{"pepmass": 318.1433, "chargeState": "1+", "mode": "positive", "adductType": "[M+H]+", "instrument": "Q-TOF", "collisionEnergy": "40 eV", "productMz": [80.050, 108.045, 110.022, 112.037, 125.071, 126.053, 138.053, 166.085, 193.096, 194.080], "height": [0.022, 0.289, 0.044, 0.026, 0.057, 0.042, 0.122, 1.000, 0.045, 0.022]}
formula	C14H18F3N3O2
smiles	c1ccnc(CNC(=O)C2CCCN(CC(F)(F)F)C2)c1O
